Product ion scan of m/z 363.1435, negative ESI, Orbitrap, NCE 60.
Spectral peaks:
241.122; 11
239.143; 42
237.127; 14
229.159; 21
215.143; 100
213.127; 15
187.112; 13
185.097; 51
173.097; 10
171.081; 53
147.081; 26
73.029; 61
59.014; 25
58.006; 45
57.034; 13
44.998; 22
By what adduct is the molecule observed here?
[M-H]-
What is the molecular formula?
C19H24O7
Please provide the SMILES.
C=C1CC23CC1CCC2C12OC(=O)C(C)(C(O)C(O)C1O)C2C3C(=O)O
Common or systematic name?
Gibberellin A79
